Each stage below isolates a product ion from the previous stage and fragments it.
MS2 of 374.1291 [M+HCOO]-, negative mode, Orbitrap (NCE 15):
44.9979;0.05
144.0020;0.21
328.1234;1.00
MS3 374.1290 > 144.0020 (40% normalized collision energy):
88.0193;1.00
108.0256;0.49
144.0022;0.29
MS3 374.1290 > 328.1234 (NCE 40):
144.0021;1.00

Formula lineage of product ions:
C16H22ClFN3O4- -(C10H18N2O4)-> C6H4ClFN-
C16H22ClFN3O4- -(CH2O2)-> C15H20ClFN3O2-
1. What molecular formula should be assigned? C15H21ClFN3O2
2. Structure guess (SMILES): COCCN1CCC(CNC(=O)Nc2ccc(F)c(Cl)c2)C1
